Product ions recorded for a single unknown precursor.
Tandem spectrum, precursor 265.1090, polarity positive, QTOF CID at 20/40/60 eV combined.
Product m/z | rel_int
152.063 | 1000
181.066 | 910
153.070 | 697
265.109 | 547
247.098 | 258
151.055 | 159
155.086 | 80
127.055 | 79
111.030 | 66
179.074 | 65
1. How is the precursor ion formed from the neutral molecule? [M+H]+
2. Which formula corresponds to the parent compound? C15H12N4O
3. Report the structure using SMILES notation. O=C(Nc1nnc[nH]1)c1ccc(-c2ccccc2)cc1
4. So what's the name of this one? N-(4H-1,2,4-triazol-3-yl)-[1,1'-biphenyl]-4-carboxamide
